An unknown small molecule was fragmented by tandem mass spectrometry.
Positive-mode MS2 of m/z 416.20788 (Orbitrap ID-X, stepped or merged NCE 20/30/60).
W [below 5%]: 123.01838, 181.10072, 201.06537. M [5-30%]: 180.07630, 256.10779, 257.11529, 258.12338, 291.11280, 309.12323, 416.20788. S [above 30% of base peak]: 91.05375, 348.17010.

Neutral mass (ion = [M+H]+): 416.20788 - 1.0073 = 415.2006 Da.
Exam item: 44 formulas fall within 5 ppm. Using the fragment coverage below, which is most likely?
C24H25N5O2 -0.5 ppm, 97%
C15H27FN9O2P -0.8 ppm, 97%
C16H27ClFN9O -1.2 ppm, 97%
C19H26ClN9 +1.5 ppm, 91%
Fragment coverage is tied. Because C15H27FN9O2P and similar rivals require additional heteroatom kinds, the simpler C24H25N5O2 is chosen (-0.5 ppm; RDBE 15).
Peak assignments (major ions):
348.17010 C21H22N3O2+, loss of C3H4N2
291.11280 C18H15N2O2+, loss of C6H11N3
258.12338 C14H16N3O2+, loss of C10H10N2
257.11529 C14H15N3O2+, loss of C10H11N2
256.10779 C14H14N3O2+, loss of C10H12N2
201.06537 C11H9N2O2+, loss of C13H17N3
91.05375 C7H7+, loss of C17H19N5O2; benzyl/tropylium
Output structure O(Cc1ccccc1)c1nn(Cc2ccccc2)cc1C(=O)NCCCn1ccnc1, formula C24H25N5O2.
